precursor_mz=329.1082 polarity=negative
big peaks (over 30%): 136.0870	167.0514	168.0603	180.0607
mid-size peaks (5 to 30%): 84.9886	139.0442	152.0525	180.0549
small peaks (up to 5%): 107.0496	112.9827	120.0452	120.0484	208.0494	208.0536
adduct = [M-H]-
neutral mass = 330.1150
candidate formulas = C16H18N4O2S (+1.3 ppm), C11H19ClN8S (+3.9 ppm), C8H17ClF2N8O2 (+7.2 ppm), C9H18F3N6O2P (-7.9 ppm); 67 CHNOPSFCl formulas within 10 ppm
formula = C16H18N4O2S
groups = amide, imide, thioether, benzene ring
smiles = O=C(CSc1nnc(C2CCCC2)[nH]1)NC(=O)c1ccccc1
name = N-{2-[(5-cyclopentyl-4H-1,2,4-triazol-3-yl)sulfanyl]acetyl}benzamide
instrument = Bruker timsTOF Pro 2
collision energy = 60 eV
ccs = 180.1
